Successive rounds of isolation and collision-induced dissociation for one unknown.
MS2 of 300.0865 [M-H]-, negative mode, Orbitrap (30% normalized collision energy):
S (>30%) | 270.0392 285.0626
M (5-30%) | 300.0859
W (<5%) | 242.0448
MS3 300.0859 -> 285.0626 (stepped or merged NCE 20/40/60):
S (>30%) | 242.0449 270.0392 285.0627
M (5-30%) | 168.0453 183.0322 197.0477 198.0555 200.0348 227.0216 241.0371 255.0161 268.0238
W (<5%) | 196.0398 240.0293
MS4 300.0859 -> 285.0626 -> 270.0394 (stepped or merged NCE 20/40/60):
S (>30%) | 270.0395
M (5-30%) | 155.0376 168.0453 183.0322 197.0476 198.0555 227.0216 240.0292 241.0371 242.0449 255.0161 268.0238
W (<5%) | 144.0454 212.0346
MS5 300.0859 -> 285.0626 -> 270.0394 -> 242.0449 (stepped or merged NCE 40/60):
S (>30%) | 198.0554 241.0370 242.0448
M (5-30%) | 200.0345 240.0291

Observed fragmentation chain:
C16H14NO5- -(CH3)-> C15H11NO5- -(CH3)-> C14H8NO5- -(CO)-> C13H8NO4-
Formula	C16H15NO5
Np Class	Alkaloids > Anthranilic acid alkaloids > Acridone alkaloids
Smiles	c12c(O)cccc1c(=O)c1c(O)c(OC)c(OC)cc1n2C
Name	1,5-dihydroxy-2,3-dimethoxy-10-methyl-9-acridone
